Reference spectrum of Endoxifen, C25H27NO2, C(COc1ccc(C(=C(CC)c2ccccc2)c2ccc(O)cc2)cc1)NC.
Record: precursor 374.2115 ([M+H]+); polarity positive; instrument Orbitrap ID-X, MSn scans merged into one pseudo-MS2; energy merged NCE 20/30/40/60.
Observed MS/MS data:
58.065	100
145.065	62
129.070	51
128.062	46
115.054	31
91.054	21
374.213	12
117.070	12
